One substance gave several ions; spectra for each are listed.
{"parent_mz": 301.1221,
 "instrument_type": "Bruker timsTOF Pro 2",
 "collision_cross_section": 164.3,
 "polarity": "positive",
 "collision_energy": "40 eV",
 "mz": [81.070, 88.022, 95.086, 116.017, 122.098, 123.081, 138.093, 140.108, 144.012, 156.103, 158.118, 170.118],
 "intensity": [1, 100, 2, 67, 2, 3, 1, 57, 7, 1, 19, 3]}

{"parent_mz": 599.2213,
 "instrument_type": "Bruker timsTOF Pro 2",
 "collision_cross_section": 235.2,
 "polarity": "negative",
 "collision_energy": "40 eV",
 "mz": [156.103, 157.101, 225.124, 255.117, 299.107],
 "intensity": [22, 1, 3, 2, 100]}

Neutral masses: 300.1148 from 301.1221 as [M+H]+; 300.1143 from 599.2213 as [2M-H]-.
formula: C13H20N2O4S
fragments: from the [M+H]+ precursor, 158.118 C8H16NO2+; 144.012 C5H6NO2S+; 140.108 C8H14NO+; 116.017 C4H6NOS+; 88.022 C3H6NS+
smiles: O=C(O)CCC1CCCCN1C(=O)CN1CSCC1=O
